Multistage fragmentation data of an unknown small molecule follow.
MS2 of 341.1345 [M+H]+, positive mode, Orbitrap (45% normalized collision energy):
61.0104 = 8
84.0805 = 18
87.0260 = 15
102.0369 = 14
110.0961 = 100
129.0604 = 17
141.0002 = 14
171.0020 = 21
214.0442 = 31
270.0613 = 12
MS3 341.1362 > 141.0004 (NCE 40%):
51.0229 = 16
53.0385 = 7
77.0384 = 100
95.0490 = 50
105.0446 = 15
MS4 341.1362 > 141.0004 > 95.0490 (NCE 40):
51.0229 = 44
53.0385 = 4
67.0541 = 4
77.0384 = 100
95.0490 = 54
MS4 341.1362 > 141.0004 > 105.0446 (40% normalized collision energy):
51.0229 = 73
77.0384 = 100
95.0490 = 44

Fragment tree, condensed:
C16H25N2O2S2+ -(C10H20N2S)-> C6H5O2S+
Q: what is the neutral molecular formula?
C16H24N2O2S2
What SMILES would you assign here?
O=S(=O)(c1ccccc1)N1CCCSCC1CN1CCCC1
Name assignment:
4-(Phenylsulfonyl)-3-(pyrrolidin-1-ylmethyl)-1,4-thiazepane
